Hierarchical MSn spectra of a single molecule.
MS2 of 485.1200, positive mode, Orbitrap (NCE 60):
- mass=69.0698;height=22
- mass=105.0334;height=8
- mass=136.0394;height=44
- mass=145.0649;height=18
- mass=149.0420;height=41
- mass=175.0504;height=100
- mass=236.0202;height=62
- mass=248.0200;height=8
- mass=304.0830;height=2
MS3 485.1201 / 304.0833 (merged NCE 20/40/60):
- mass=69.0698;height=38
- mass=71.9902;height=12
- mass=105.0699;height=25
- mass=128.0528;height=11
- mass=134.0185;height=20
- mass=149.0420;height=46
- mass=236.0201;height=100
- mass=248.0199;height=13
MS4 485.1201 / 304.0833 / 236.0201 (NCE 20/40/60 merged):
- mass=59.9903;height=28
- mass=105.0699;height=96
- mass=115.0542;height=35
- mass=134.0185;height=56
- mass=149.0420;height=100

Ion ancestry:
C24H25N2O5S2+, minus C8H7NO4 gives C16H18NOS2+, minus C5H8 gives C11H10NOS2+
Precursor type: [M+H]+. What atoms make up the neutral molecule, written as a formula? C24H24N2O5S2. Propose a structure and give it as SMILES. Cc1ccc(C=C2SC(=S)N(CCCCCC(=O)Nc3ccc(C(=O)O)c(O)c3)C2=O)cc1.
